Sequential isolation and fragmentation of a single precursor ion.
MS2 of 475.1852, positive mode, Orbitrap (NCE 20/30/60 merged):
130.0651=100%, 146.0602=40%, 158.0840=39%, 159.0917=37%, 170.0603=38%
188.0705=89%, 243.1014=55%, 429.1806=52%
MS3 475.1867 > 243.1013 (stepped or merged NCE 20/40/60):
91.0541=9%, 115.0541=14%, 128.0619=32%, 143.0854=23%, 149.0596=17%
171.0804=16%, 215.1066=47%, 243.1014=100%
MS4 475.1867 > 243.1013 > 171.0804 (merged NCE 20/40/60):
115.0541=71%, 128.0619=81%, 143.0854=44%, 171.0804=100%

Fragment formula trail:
C27H27N2O6+ -(C12H12N2O3)-> C15H15O3+ -(C3H4O2)-> C12H11O+
adduct	[M+H]+
formula	C27H26N2O6
smiles	CC(Oc1ccc2c3c(c(=O)oc2c1)CCCC3)C(=O)NC(Cc1c[nH]c2ccccc12)C(=O)O
